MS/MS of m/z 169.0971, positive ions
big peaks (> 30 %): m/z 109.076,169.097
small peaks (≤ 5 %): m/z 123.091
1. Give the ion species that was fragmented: [M+H]+
2. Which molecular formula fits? C8H12N2O2
3. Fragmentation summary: 109.076 C6H9N2+
4. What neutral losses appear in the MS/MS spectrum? C2H4O2 (acetic acid) to 109.076
5. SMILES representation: n1c(C)c(CCC(=O)O)cn1C
6. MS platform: Orbitrap ID-X
7. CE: NCE 20%
